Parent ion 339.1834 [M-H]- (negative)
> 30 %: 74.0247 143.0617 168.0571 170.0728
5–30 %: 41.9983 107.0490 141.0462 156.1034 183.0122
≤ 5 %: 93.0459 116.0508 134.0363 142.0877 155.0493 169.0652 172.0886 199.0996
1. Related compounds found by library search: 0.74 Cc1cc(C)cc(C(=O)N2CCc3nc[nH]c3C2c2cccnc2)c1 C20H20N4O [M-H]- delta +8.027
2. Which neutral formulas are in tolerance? C14H27F3N4S (-0.5 ppm), C19H24N4O2 (+2.2 ppm), C15H29FO7 (+2.8 ppm), C16H28ClF3N2 (+4.0 ppm), C11H28N6O4S (+4.1 ppm); 19 CHNOPSFCl formulas within 5 ppm
3. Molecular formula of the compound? C19H24N4O2
4. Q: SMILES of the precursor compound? C1CCC(OCC(=O)N2CCc3[nH]cnc3C2c2cccnc2)CC1
5. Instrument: Orbitrap ID-X
6. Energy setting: NCE 60%
